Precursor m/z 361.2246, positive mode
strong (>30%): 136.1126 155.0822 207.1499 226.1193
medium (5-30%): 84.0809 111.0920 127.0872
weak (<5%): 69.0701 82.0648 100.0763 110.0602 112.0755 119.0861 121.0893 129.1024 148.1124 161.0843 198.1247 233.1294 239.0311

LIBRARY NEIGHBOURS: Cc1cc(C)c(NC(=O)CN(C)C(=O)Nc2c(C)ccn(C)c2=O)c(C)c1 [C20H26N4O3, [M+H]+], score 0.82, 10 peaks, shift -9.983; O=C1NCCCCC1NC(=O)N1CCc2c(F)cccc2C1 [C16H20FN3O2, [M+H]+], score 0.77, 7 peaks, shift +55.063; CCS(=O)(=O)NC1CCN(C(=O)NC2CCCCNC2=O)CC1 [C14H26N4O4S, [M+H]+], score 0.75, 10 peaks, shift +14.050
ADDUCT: [M+H]+
FORMULA: C19H28N4O3
FRAGMENTS: 226.1193 C10H16N3O3+; 207.1499 C12H19N2O+; 155.0822 C7H11N2O2+
SMILES: Cc1cc(C)c(NC(=O)CN(C)C(=O)NC2CCCCNC2=O)c(C)c1
INSTRUMENT: Bruker timsTOF Pro 2
COLLISION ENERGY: 20/40/60 eV combined
CCS: 192.8
